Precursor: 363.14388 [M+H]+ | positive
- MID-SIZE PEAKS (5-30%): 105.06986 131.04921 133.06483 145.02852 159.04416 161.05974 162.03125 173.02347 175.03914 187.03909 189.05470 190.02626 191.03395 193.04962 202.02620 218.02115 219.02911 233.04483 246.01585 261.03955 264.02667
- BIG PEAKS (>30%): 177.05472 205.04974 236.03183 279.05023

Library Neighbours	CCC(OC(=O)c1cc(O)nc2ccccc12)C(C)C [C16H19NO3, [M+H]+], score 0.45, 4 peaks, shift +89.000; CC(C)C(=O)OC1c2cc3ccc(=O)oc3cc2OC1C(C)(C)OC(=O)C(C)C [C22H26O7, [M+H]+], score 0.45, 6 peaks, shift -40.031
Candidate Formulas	C19H22O7 (+0.1 ppm), C17H22ClF3N2O (-1.9 ppm), C20H18N4O3 (-3.6 ppm), C14H22F4O6 (+3.7 ppm); 50 CHNOPSFCl formulas within 5 ppm
Formula	C19H22O7
Name	CU-CPT22
Smiles	c1(O)c(OC)cc2cc(C(=O)OCCCCCC)cc(=O)c(O)c2c1O
Instrument	Orbitrap ID-X
Collision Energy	NCE 60
